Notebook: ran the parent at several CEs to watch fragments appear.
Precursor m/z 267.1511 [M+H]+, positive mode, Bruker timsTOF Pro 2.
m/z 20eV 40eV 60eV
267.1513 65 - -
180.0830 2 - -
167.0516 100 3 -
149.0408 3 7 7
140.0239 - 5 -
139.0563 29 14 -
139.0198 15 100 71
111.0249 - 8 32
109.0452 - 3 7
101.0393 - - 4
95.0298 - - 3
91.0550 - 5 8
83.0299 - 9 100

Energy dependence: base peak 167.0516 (C9H8FO2+) at low CE -> 83.0299 (C5H4F+) at high CE.
Fragments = 167.0516 C9H8FO2+; 139.0563 C8H8FO+; 139.0198 C7H4FO2+; 111.0249 C6H4FO+; 83.0299 C5H4F+
Formula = C14H19FN2O2
Smiles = CCOc1c(F)cccc1C(=O)N1CCC(CN)C1
Name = 1-[1-(2-ethoxy-3-fluorobenzoyl)pyrrolidin-3-yl]methanamine
